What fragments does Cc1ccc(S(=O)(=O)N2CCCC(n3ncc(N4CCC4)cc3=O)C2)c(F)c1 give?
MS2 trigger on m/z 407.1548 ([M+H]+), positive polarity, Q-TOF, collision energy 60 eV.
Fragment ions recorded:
s [> 30 %] at m/z 109.045	125.040	173.007.
m [5–30 %] at m/z 82.066	83.029	97.045	124.051	137.052	152.083.
w [≤ 5 %] at m/z 83.073	122.048	157.013	175.003	176.083.
CCS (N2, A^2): 193.5
